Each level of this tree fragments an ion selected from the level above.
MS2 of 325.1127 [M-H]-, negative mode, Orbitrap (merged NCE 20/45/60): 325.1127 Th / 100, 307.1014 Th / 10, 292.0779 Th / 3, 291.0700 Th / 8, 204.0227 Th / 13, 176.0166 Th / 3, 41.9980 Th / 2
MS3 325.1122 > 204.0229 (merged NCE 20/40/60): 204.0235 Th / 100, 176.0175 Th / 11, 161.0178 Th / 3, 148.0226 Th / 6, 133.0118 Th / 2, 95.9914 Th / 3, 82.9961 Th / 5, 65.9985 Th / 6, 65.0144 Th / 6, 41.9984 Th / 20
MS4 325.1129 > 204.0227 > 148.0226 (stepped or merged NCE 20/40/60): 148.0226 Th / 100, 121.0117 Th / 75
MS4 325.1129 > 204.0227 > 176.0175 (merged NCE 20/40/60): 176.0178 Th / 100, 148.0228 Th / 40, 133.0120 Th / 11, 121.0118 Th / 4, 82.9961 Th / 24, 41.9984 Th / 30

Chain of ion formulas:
C17H17N4OS- -(C8H11N)-> C9H6N3OS- -(CN2O)-> C8H6NS-
C17H17N4OS- -(C8H11N)-> C9H6N3OS- -(N2)-> C9H6NOS-
FORMULA	C17H18N4OS
SMILES	CN(C)c1cccc(C(=O)Nc2cc(-c3ccn[nH]3)sc2C)c1
NAME	3-(DIMETHYLAMINO)-N-[2-METHYL-5-(1H-PYRAZOL-5-YL)THIOPHEN-3-YL]BENZAMIDE
